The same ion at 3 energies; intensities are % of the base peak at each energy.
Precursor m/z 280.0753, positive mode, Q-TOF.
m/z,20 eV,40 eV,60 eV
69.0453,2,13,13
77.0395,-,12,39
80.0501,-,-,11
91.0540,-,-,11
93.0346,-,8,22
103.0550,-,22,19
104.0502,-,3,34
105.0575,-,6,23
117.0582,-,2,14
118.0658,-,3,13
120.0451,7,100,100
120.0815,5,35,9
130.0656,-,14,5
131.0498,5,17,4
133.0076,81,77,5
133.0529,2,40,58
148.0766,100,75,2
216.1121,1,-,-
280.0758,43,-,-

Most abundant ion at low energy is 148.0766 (C9H10NO+); at high energy it is 120.0451 (C7H6NO+).
Adduct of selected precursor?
[M+H]+
Formula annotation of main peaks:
148.0766 C9H10NO+, 133.0529 C8H7NO+, 133.0076 C3H5N2O2S+, 131.0498 C9H7O+, 130.0656 C9H8N+, 120.0815 C8H10N+, 120.0451 C7H6NO+, 118.0658 C8H8N+
Empirical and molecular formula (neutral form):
C12H13N3O3S
What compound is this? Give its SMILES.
S(=O)(=O)(c1cn[nH]c1)N1CC(C)Oc2ccccc21
